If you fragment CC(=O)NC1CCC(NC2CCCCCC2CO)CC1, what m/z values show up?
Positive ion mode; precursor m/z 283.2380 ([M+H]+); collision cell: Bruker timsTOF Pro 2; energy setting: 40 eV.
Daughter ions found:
140.107 [1.00] <C8H14NO+>; 81.071 [0.93] <C6H9+>; 98.097 [0.64] <C6H12N+>; 109.102 [0.43] <C8H13+>; 157.134 [0.28] <C8H17N2O+>; 67.055 [0.23] <C5H7+>; 79.055 [0.17] <C6H7+>; 283.238 [0.11] <C16H31N2O2+>; 83.086 [0.11] <C6H11+>; 107.086 [0.04] <C8H11+>; 144.139 [0.03] <C8H18NO+>; 77.040 [0.02] <C6H5+>
Collision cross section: 169.2
